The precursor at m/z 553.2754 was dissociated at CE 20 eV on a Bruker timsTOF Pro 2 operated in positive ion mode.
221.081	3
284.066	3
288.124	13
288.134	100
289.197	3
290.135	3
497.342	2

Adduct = [2M+Na]+
Formula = C13H19N3O3
